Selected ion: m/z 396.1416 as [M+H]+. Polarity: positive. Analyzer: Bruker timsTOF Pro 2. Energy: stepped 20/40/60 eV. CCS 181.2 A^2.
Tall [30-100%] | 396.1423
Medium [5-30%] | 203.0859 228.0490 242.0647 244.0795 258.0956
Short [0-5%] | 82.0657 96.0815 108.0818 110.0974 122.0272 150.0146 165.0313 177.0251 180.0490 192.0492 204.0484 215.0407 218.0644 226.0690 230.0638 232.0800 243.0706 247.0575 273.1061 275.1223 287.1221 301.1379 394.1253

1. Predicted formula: C18H25N3O3S2
2. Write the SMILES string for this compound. COc1ccccc1-c1csc(C2CCN(CCNS(C)(=O)=O)CC2)n1
